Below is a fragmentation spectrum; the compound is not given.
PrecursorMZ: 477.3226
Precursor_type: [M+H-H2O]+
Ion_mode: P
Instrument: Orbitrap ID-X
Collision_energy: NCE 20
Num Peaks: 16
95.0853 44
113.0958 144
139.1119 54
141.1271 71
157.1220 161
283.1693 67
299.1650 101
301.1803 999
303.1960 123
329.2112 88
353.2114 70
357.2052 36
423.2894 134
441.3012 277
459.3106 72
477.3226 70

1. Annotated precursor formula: C28H45O6+
2. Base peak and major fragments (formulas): 441.3012 C28H41O4+; 423.2894 C28H39O3+; 301.1803 C19H25O3+; 157.1220 C9H17O2+; 113.0958 C7H13O+
3. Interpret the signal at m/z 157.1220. C9H17O2+
4. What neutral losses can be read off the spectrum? H4O2 (two waters) to 441.3012
5. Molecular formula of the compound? C28H46O7
6. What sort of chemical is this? Lipids and lipid-like molecules > Steroids and steroid derivatives > Bile acids, alcohols and derivatives
7. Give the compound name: Makisteron-A
8. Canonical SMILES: C(C)(C)(O)C(C)CC(O)C(C)(O)C1CCC2(O)C3=CC(=O)C4CC(O)C(O)CC4(C)C3CCC12C
9. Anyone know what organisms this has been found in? Taxus cuspidata, Rhaponticum carthamoides, Tinospora hainanensis, Tinospora cordifolia and others
